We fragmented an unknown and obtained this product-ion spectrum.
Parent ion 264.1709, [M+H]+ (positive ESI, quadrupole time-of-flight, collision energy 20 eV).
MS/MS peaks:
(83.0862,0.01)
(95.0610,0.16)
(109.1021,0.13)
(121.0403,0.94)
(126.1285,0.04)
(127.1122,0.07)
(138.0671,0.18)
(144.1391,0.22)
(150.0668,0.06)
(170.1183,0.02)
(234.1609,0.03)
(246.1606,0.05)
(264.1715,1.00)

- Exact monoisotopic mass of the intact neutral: 263.1634
- Assign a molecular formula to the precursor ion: C14H22N3O2+
- Assign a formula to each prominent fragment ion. 246.1606 C14H20N3O+, 150.0668 C7H8N3O+, 144.1391 C8H18NO+, 138.0671 C6H8N3O+, 127.1122 C8H15O+, 121.0403 C6H5N2O+, 109.1021 C8H13+, 95.0610 C5H7N2+
- Give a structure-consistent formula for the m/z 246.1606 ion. C14H20N3O+
- In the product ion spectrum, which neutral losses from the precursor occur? H2O (water) to 246.1606
- Suggest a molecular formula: C14H21N3O2
- Number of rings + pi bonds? 6
- What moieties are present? urea, pyridine
- Suggested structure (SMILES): CC(C)C1OCCC1CNC(=O)Nc1cccnc1
